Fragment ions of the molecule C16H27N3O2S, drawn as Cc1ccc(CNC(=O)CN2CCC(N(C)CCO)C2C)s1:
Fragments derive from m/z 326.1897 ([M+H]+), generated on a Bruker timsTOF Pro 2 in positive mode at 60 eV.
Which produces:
111.0267	100
96.0810	17
77.0388	12
78.0459	9
113.0224	6
67.0545	4
CCS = 177.6
